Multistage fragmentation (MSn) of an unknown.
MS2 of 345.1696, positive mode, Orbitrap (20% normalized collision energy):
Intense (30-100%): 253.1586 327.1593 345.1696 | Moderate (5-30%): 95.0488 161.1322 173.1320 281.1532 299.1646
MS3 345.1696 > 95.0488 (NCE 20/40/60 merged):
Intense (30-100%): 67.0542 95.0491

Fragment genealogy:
C20H25O5+ -(C14H18O4)-> C6H7O+
Which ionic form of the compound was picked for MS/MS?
[M+H-H2O]+
Neutral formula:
C20H26O6
Identify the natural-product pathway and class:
Terpenoids; Diterpenoids
Connectivity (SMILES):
CC1CC(O)C23COC(O)C2CCCC3C12CC(c1ccoc1)OC2=O
Which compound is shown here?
Teukotschyn
Which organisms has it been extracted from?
Teucrium kotschyanum, Teucrium resupinatum and 2 more
